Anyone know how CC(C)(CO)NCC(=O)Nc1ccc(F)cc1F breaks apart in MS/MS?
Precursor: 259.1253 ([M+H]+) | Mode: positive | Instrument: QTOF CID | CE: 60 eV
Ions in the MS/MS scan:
73.0643  3%
80.0488  4%
83.0296  67%
90.0328  22%
90.0360  27%
90.0397  4%
91.0530  5%
95.0302  9%
103.0354  5%
109.0333  3%
110.0409  100%
115.0559  3%
124.0357  3%
127.0350  7%
129.0354  4%
129.0377  3%
130.0477  72%
131.0469  3%
149.0467  4%
178.0897  2%
Ion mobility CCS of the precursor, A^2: 158.4
